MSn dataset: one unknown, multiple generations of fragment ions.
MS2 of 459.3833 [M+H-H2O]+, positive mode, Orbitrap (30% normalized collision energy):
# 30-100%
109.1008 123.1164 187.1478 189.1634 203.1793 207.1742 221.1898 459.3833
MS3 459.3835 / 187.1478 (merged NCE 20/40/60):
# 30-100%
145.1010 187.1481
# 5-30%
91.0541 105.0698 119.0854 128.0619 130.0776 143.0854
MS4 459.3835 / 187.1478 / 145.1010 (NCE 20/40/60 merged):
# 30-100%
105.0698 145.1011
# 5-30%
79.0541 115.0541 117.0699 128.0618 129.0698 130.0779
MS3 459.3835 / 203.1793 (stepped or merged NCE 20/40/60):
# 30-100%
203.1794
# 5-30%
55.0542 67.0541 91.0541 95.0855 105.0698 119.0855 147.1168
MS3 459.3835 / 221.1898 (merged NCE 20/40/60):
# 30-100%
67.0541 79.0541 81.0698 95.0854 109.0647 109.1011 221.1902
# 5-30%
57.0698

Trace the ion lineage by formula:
C30H51O3+, minus C16H32O3 gives C14H19+, minus C3H6 gives C11H13+
C30H51O3+, minus C15H28O3 gives C15H23+
C30H51O3+, minus C15H26O2 gives C15H25O+
Formula: C30H52O4
Np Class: Terpenoids / Triterpenoids / Dammarane and Protostane triterpenoids
Smiles: CC(C)=CCCC(C)(O)C1CCC2(C)C1C(O)CC1C3(C)CCC(O)C(C)(C)C3C(O)CC12C
Name: Protopanaxatriol
Main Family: Araliaceae
